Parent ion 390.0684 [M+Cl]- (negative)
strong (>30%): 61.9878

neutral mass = 355.0991
candidate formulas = C18H17N3O3S (-0.2 ppm), C21H13F4N (+1.7 ppm), C11H17N9OS2 (-2.1 ppm), C11H20ClFN5O3P (+3.8 ppm); 48 CHNOPSFCl formulas within 5 ppm
formula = C18H17N3O3S
precursor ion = C18H17ClN3O3S-
smiles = O=S(=O)(c1ccc(C(=O)NC)cc1)N(C)c1cccc2cccnc12
instrument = Orbitrap ID-X
collision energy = NCE 15/20/60 merged
